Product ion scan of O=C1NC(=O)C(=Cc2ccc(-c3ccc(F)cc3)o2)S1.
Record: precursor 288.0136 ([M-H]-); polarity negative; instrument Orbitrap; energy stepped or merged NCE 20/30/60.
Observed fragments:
41.9982:670 94.0295:24 185.0404:82 216.0045:108 217.0124:687 288.0128:999
